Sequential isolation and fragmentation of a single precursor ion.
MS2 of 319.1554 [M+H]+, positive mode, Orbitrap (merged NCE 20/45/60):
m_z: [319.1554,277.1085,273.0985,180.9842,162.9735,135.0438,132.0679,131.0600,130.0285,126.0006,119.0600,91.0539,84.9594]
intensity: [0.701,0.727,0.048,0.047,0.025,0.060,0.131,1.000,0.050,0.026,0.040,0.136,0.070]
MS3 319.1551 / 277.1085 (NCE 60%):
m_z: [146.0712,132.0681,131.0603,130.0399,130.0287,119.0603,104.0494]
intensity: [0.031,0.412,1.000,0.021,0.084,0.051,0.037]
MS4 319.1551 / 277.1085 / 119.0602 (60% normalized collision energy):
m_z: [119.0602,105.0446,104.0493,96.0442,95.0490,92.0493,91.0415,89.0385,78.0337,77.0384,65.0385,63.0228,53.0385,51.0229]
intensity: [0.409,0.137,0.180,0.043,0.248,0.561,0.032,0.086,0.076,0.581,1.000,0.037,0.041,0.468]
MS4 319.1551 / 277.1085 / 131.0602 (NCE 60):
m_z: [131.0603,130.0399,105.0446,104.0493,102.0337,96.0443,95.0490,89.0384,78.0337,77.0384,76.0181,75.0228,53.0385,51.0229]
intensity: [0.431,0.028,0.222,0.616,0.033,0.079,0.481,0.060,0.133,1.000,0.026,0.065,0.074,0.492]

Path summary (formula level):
C19H19N4O+, minus C3H6 gives C16H13N4O+, minus C9H6N2O gives C7H7N2+
C19H19N4O+, minus C3H6 gives C16H13N4O+, minus C8H6N2O gives C8H7N2+
- Formula: C19H18N4O
- Name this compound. 4-CYANO-N-{[1-(PROPAN-2-YL)-1H-1,3-BENZODIAZOL-5-YL]METHYL}BENZAMIDE
- Structure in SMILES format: CC(C)n1cnc2cc(CNC(=O)c3ccc(C#N)cc3)ccc21
